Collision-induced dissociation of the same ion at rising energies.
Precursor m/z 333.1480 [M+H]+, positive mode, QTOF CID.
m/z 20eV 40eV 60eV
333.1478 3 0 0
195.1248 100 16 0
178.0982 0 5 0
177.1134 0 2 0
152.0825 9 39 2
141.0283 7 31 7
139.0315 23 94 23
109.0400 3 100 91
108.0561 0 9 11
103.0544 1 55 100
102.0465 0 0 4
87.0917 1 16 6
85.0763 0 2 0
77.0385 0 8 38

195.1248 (C9H15N4O+) dominates at low energy and 103.0544 (C8H7+) at high energy.
Formula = C17H21ClN4O
Smiles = Cc1cc(C(=O)N2CCN(C(C)c3ccc(Cl)cc3)CC2)[nH]n1
Name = 1-[1-(4-chlorophenyl)ethyl]-4-(3-methyl-1H-pyrazole-5-carbonyl)piperazine
